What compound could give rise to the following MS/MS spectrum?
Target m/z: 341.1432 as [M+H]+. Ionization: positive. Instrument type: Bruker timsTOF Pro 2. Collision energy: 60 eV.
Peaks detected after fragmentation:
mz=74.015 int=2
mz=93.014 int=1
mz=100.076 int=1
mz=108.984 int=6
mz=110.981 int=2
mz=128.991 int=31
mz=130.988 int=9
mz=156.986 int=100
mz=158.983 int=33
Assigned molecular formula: C17H22ClFN2O2
In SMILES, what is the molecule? C1COCCN1CC1CCN(C(=O)c2c(F)cccc2Cl)CC1
